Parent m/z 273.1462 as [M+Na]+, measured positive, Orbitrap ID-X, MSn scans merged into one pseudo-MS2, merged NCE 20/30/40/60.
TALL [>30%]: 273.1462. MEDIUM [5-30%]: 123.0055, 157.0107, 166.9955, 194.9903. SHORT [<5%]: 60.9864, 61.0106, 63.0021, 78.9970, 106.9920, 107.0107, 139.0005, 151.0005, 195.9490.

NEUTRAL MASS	250.1569
CANDIDATE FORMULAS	C15H22O3 (+0.3 ppm), C13H24F2S (+1.2 ppm), C8H22N6OS (-2.4 ppm), C10H23ClN4O (+3.8 ppm), C9H23N4O2P (+4.5 ppm); 6 CHNOPSFCl formulas within 5 ppm
FORMULA	C15H22O3
PRECURSOR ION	C15H22NaO3+
CLASS	Prenol lipids / Terpene lactones
GROUPS	lactone, alcohol
SMILES	C=CC(C)(O)CCC=C(C)C1CC=C(C)C(=O)O1
